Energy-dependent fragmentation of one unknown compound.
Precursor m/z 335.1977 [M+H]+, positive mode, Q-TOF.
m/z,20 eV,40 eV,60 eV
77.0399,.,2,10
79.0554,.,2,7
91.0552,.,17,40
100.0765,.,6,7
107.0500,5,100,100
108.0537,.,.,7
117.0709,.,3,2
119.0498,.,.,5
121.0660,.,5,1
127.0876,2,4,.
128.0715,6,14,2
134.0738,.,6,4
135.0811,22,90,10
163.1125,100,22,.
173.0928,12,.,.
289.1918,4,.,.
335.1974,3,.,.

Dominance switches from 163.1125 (C11H15O+) to 107.0500 (C7H7O+) across the collision energy range.
Fragments	173.0928 C7H13N2O3+; 163.1125 C11H15O+; 135.0811 C9H11O+; 128.0715 C6H10NO2+; 107.0500 C7H7O+; 91.0552 C7H7+; 77.0399 C6H5+
Formula	C18H26N2O4
Smiles	CCOc1ccccc1C(CC)NC(=O)CN1CCCC1C(=O)O
Name	1-({[1-(2-ethoxyphenyl)propyl]carbamoyl}methyl)pyrrolidine-2-carboxylic acid
